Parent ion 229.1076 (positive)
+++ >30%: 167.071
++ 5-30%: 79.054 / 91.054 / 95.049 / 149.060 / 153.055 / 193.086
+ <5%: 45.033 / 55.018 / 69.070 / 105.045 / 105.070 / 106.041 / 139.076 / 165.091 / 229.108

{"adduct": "[M+H]+", "formula": "C11H16O5", "precursor_ion": "C11H17O5+", "np_class": "Polyketides > Cyclic polyketides", "smiles": "COc1cc(=O)oc(C(C)C(C)O)c1CO", "name": "(7S,8R)-(-)-Chlamydospordiol", "main_family": "Nectriaceae", "instrument": "Orbitrap ID-X", "collision_energy": "NCE 15/20/60 merged"}
